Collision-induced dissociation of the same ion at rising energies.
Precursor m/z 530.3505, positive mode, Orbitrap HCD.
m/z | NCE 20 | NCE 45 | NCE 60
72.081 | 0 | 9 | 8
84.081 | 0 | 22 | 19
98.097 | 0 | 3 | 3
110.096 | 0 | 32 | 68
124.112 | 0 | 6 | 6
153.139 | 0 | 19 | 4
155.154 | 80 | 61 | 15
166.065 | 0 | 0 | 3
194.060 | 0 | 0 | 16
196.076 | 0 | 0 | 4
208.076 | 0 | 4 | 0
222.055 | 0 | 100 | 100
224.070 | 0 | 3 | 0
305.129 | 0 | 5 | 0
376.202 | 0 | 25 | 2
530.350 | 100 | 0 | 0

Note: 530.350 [C32H44N5O2+] is the top peak at low CE, replaced by 222.055 [C14H8NO2+] once the energy is high.
{"adduct": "[M+H]+", "fragments": "376.202 C23H26N3O2+, 222.055 C14H8NO2+, 194.060 C13H8NO+, 155.154 C9H19N2+, 153.139 C9H17N2+, 110.096 C7H12N+, 84.081 C5H10N+", "formula": "C32H43N5O2", "class": "Benzene and substituted derivatives / Benzoyl derivatives", "smiles": "C1(N2CCCC2)CCN(C(=O)c2ccc(C(=O)N3CCC(N4CCCC4)CC3)cc2Nc2ccccc2)CC1"}
